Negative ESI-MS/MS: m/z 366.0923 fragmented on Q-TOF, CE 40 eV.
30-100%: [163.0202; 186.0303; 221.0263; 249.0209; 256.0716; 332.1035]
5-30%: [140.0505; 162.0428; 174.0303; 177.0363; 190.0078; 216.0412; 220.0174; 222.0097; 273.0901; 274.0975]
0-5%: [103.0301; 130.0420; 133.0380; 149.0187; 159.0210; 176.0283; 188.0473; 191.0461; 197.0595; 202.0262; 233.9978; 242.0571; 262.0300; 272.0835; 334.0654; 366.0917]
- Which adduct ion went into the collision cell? [M-H]-
- Monoisotopic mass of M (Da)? 367.0991
- Best-fit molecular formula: C19H17N3O3S
- Formula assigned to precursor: C19H16N3O3S-
- Fragment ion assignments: 249.0209 C10H7N3O3S-; 220.0174 C9H6N3O2S-; 190.0078 C8H4N3OS-; 186.0303 C9H4N3O2-; 174.0303 C8H4N3O2-
- Notes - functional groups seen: ester, methoxy, thioether, benzene ring, pyridine, pyrimidine
- Suggested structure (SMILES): O=c1[nH]c(SCC=Cc2ccccc2)nc2nc(C)cc(C(=O)OC)c12
